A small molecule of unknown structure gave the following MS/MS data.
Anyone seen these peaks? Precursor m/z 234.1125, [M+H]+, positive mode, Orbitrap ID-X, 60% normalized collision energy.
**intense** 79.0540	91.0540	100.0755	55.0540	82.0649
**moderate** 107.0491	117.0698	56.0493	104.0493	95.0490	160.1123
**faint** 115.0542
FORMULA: C13H15NO3
SMILES: O=C(O)C(c1ccccc1)N1CCCCC1=O
NAME: 2-(2-oxopiperidin-1-yl)-2-phenylacetic acid
